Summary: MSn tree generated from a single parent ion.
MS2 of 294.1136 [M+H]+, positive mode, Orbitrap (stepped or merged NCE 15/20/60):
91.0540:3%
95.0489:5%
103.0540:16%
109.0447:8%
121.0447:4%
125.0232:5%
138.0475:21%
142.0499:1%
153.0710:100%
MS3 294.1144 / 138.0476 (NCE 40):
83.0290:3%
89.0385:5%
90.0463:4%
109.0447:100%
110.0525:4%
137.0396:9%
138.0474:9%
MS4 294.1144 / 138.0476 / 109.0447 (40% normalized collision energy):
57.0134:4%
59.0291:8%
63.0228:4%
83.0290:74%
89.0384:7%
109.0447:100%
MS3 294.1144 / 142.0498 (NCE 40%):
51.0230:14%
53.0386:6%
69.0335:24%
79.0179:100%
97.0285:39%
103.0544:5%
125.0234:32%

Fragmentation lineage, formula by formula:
C15H17FNO4+, minus C7H10NO3 gives C8H7FO+, minus CHO gives C7H6F+
C15H17FNO4+, minus C9H9FO gives C6H8NO3+
What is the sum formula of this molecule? C15H16FNO4
Molecular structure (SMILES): COc1ccc(C(C)NCc2ccc(C(=O)O)o2)cc1F
